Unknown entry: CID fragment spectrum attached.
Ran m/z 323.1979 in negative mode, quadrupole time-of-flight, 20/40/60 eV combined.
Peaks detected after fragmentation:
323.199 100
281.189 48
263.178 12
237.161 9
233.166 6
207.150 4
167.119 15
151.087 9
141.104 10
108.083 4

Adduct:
[M-H]-
Peak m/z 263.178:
C15H23N2O2-
Chemical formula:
C17H28N2O4
Top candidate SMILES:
CC(=O)NC1(C(=O)NC2CC(O)C23CCOCC3)CCCCC1
What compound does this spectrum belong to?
1-acetamido-N-[(1R,3R)-3-hydroxy-7-oxaspiro[3.5]nonan-1-yl]cyclohexane-1-carboxamide
